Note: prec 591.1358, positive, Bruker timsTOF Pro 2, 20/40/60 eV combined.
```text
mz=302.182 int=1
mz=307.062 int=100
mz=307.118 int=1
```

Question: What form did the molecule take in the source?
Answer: [2M+Na]+
Question: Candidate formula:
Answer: C14H12N4OS
Question: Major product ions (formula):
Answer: 307.062 C14H12N4NaOS+
